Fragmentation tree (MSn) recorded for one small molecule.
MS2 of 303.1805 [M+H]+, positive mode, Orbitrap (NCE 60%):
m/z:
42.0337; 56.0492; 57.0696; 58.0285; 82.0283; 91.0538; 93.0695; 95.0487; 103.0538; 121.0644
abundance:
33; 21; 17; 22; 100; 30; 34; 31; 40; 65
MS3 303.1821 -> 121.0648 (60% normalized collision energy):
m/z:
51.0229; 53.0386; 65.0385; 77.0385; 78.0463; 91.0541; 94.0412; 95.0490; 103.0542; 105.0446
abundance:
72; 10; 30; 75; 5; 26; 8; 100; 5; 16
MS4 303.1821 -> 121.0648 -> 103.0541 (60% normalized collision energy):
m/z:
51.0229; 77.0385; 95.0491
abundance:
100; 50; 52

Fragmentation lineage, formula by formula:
C16H23N4O2+ -(C8H14N4O)-> C8H9O+ -(H2O)-> C8H7+
{"formula": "C16H22N4O2", "smiles": "CC(c1cccc(O)c1)N(C)C(=O)c1cn(C(C)(C)C)nn1"}
